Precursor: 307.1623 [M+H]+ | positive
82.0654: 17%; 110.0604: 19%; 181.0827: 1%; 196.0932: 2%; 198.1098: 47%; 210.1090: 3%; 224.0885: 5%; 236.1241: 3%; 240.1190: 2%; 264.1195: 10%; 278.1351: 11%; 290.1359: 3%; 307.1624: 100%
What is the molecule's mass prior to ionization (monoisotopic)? 306.1544
Neutral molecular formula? C17H20F2N2O
Total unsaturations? 8
Detected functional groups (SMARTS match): amide; secondary amine; benzene ring; piperidine; pyrrolidine; aryl fluoride
Assigned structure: O=C(C1C2CNCC21)N1CCC(c2cccc(F)c2F)CC1
Identity: (1R,5S,6R)-6-[4-(2,3-difluorophenyl)piperidine-1-carbonyl]-3-azabicyclo[3.1.0]hexane
Instrument: Bruker timsTOF Pro 2
Which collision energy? 20 eV
CCS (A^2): 188.5
